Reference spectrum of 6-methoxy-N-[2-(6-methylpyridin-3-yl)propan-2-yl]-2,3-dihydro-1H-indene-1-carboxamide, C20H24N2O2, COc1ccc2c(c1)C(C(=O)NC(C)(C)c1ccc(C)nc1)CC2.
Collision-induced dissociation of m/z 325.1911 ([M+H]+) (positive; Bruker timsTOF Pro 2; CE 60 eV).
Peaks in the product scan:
m/z	Int. %
77.039	12
78.035	9
79.055	7
91.055	20
93.058	10
94.066	61
106.066	47
115.055	7
118.066	12
119.072	9
120.081	15
132.082	7
133.065	6
134.097	100
135.094	46
147.081	18
